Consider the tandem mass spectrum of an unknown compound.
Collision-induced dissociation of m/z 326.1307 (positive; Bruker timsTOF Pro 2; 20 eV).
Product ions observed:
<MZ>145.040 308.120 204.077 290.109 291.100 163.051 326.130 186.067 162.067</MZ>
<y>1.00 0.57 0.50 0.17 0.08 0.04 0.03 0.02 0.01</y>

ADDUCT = [M+H]+
FORMULA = C18H16FN3O2
GROUPS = amide, alcohol, benzene ring, pyrrolidine, imidazole, aryl fluoride
SMILES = O=C(c1cccc2[nH]cnc12)N1CC(O)CC1c1ccc(F)cc1
